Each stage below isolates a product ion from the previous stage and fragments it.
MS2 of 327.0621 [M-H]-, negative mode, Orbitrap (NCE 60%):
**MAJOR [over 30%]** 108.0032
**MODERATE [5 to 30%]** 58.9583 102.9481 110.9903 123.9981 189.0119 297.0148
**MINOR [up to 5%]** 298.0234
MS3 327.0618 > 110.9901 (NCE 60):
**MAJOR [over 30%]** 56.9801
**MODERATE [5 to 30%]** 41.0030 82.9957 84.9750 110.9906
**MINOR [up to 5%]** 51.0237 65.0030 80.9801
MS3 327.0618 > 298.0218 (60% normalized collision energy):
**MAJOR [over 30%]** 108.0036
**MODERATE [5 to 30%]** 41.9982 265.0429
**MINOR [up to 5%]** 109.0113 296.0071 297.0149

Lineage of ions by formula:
C17H15N2OS2- -(C2H5)-> C15H10N2OS2-
Molecular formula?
C17H16N2OS2
Structure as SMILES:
CCSc1cccc(C(=O)Nc2ccc3nc(C)sc3c2)c1
